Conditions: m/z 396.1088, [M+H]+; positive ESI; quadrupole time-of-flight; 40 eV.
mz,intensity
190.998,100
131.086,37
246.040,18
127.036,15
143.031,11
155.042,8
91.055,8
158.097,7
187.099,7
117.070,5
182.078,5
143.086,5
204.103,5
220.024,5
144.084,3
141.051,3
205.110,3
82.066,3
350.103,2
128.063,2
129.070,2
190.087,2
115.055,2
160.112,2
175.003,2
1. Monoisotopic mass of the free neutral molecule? 395.1003
2. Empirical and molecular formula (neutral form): C19H19F2NO4S
3. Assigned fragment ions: 246.040 C10H10F2NO2S+, 190.998 C7H5F2O2S+, 187.099 C12H13NO+, 158.097 C11H12N+, 143.086 C11H11+, 131.086 C10H11+, 127.036 C7H5F2+, 117.070 C9H9+
4. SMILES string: Cc1ccc(S(=O)(=O)N2CCC(C(=O)O)(c3ccccc3)CC2)c(F)c1F
